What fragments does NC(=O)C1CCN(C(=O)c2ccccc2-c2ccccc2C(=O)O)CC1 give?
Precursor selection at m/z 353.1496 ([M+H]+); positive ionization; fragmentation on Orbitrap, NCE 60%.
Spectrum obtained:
181.0647	999	C13H9O+
112.0756	757	C6H10NO+
153.0697	748	C12H9+
84.0807	654	C5H10N+
67.0542	623	C5H7+
69.0698	283	C5H9+
110.0600	271	C6H8NO+
152.0620	146	C12H8+
56.0495	139	C3H6N+
127.0864	88	C6H11N2O+
94.0650	78	C6H8N+
197.0595	60	C13H9O2+
55.0542	50	C4H7+
41.0386	46	C3H5+
73.0395	36
44.0131	35	CH2NO+
